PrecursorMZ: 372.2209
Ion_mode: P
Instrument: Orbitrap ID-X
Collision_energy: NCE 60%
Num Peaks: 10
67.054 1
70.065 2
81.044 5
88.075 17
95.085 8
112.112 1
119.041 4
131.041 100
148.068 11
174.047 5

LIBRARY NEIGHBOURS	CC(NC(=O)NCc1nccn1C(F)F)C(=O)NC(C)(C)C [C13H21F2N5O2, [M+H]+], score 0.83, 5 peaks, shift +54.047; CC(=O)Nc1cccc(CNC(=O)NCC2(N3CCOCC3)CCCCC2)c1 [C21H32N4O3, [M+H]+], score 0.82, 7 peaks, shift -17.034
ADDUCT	[M+H]+
CANDIDATE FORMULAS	C17H27F2N5O2 (+0.9 ppm), C11H29N7O7 (+2.1 ppm), C21H35Cl2N (-2.8 ppm), C15H32F2N3O3P (-3.5 ppm), C14H34ClN5O2S (+3.9 ppm); 19 CHNOPSFCl formulas within 5 ppm
FORMULA	C17H27F2N5O2
RDBE	6
GROUPS	tertiary amine; urea; morpholine; imidazole
SMILES	O=C(NCc1nccn1C(F)F)NCC1(N2CCOCC2)CCCCC1
